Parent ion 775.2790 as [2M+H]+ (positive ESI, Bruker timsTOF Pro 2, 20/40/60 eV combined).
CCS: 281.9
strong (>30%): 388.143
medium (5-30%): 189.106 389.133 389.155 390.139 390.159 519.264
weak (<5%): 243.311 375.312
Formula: C20H22ClN3O3
Smiles: CC(Oc1ccccc1Cl)C(=O)NC1CCN(C(=O)c2ccncc2)CC1
